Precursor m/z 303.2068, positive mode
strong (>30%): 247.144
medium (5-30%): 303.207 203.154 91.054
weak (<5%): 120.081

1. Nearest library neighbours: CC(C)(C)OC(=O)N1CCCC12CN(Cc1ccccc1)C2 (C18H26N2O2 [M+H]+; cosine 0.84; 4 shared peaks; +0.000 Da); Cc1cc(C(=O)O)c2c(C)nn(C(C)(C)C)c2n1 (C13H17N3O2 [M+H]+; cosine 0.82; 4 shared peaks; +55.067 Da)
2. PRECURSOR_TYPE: [M+H]+
3. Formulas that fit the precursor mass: C18H26N2O2 (+0.3 ppm), C11H26N8S (-2.0 ppm), C13H27ClN6 (+3.1 ppm); 6 CHNOPSFCl formulas within 5 ppm
4. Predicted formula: C18H26N2O2
5. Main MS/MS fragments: 247.144 C14H19N2O2+; 203.154 C13H19N2+; 91.054 C7H7+
6. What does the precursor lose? C4H8 (butene) to 247.144, C5H8O2 (a Boc group, as isobutene + CO2) to 203.154
7. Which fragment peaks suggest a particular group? 91.054 = benzyl/tropylium
8. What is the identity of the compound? tert-butyl 2-benzyl-2,6-diazaspiro[3.4]octane-6-carboxylate
9. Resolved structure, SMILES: c1ccc(CN2CC3(CCN(C(=O)OC(C)(C)C)C3)C2)cc1
10. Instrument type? Orbitrap ID-X
11. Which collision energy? NCE 20%
